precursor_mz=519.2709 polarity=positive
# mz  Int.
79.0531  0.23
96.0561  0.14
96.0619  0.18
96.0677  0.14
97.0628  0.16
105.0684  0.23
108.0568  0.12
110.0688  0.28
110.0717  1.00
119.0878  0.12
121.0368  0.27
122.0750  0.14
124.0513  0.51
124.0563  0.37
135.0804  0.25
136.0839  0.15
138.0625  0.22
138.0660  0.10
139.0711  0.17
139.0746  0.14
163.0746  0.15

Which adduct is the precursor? [2M+H]+
Best-fit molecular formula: C14H17N3O2
Peak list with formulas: 163.0746 C10H11O2+, 135.0804 C9H11O+, 124.0513 C5H6N3O+, 110.0717 C5H8N3+, 108.0568 C5H6N3+, 105.0684 C8H9+, 96.0561 C4H6N3+, 79.0531 C6H7+
Total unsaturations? 8
Translate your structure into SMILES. c1(NC(=O)COc2cc(C)cc(C)c2)c[nH]nc1C
Instrument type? Bruker timsTOF Pro 2
CE: 60 eV
Collision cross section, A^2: 249.7
